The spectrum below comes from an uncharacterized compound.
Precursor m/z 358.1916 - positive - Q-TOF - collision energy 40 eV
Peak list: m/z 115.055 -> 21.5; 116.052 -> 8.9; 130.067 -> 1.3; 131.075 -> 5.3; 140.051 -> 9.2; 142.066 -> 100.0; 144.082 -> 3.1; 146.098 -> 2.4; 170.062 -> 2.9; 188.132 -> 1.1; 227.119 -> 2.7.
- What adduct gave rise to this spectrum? [M+H]+
- Parent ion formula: C23H24N3O+
- Give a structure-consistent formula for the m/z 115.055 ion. C9H7+
- Loss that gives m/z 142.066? C13H16N2O
- Chemical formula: C23H23N3O
- Groups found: amide; aniline nitrogen; nitrile; benzene ring
- Annotated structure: N#Cc1ccc(C2(C(=O)N3CCCN4c5ccccc5CC4C3)CC2)cc1
